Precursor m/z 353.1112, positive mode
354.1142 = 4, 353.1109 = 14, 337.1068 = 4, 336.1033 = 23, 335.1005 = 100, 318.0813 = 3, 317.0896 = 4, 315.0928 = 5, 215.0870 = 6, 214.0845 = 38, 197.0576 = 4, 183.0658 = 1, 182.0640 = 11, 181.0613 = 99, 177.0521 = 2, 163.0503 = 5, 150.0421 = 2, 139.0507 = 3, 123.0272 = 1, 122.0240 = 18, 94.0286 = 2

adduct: [M+H]+
neutral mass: 352.1035
formula: C17H15F3N2O3
fragments: 335.1005 C17H14F3N2O2+; 214.0845 C11H11F3N+; 181.0613 C8H9N2O3+; 163.0503 C8H7N2O2+; 122.0240 C6H4NO2+
name: 2-{4-hydroxy-2-[4-(trifluoromethyl)phenyl]pyrrolidine-1-carbonyl}pyridin-3-ol
smiles: O=C(c1ncccc1O)N1CC(O)CC1c1ccc(C(F)(F)F)cc1
instrument: Bruker timsTOF Pro 2
collision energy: 20 eV
ccs: 174.4
